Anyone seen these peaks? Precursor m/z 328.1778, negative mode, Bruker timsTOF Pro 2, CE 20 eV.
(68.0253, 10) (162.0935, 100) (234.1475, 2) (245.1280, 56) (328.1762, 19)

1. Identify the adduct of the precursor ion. [M-H]-
2. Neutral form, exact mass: 329.1852
3. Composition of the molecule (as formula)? C17H23N5O2
4. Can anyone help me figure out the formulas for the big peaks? 245.1280 C14H17N2O2-; 162.0935 C10H12NO-; 68.0253 C2H2N3-
5. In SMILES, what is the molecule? Cc1cccc(CNC(=O)CN2CCC(O)(Cn3ccnn3)C2)c1
6. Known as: 2-{3-hydroxy-3-[(1H-1,2,3-triazol-1-yl)methyl]pyrrolidin-1-yl}-N-[(3-methylphenyl)methyl]acetamide
